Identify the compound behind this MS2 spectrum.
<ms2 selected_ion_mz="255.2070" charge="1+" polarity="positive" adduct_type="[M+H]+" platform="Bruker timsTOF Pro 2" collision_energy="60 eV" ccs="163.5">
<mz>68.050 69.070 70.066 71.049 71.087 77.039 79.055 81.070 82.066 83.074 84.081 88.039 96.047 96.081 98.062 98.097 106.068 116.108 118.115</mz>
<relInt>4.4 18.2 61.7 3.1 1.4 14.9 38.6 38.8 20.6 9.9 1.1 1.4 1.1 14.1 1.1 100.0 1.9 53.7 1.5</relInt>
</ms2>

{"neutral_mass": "254.1994", "formula": "C14H26N2O2", "rdbe": "3", "groups": "alcohol, urea, piperidine", "name": "N-cycloheptyl-3-(hydroxymethyl)piperidine-1-carboxamide", "smiles": "C1CCCCCC1NC(=O)N1CCCC(CO)C1"}
